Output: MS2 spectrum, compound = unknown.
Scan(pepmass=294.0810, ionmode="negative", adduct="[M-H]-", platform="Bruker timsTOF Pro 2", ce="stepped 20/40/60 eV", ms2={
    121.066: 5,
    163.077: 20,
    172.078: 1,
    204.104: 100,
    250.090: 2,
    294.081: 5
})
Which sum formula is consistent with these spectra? C14H17NO4S
Putative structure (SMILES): COCc1cccc(C(=O)NC2(C(=O)O)CCSC2)c1
